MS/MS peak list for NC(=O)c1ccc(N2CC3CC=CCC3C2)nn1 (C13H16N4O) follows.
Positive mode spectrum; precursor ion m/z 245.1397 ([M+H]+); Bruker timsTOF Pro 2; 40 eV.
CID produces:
151.0622 / 999 | 245.1400 / 423 | 191.0933 / 330 | 79.0544 / 245 | 91.0545 / 201 | 106.0404 / 155 | 79.0292 / 147 | 77.0386 / 106
CCS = 156.3
